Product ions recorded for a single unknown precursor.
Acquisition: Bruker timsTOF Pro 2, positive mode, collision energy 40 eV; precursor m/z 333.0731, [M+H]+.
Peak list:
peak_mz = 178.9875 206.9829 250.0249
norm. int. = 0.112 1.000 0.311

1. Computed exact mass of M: 332.0652
2. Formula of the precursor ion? C13H13ClF3N4O+
3. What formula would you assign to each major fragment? 250.0249 C10H8ClF3NO+, 206.9829 C8H3ClF3O+, 178.9875 C7H3ClF3+
4. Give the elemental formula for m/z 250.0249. C10H8ClF3NO+
5. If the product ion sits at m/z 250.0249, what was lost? C3H5N3
6. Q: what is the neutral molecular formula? C13H12ClF3N4O
7. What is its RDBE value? 8
8. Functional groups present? amide; benzene ring; trifluoromethyl; aryl chloride
9. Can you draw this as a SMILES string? Cc1nncn1CCNC(=O)c1cc(Cl)cc(C(F)(F)F)c1
